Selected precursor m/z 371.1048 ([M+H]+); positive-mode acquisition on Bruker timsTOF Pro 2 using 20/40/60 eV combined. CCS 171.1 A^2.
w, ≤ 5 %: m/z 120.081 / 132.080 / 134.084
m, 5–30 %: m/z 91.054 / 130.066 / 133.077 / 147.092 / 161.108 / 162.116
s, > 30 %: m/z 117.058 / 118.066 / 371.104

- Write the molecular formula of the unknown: C17H17F3N2O2S
- Identify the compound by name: 4-methyl-1-[2-(trifluoromethyl)benzenesulfonyl]-2,3,4,5-tetrahydro-1H-1,4-benzodiazepine
- Annotation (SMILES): CN1CCN(S(=O)(=O)c2ccccc2C(F)(F)F)c2ccccc2C1
